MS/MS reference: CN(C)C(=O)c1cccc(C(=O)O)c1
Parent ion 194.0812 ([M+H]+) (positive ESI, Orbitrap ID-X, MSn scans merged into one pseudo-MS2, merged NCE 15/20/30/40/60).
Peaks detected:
65.0384 54
72.0440 13 <C3H6NO+>
75.0228 5 <C6H3+>
93.0332 2 <C6H5O+>
111.0438 2
121.0282 17 <C7H5O2+>
139.0388 6
149.0231 55 <C8H5O3+>
176.0705 5 <C10H10NO2+>
194.0811 100 <C10H12NO3+>
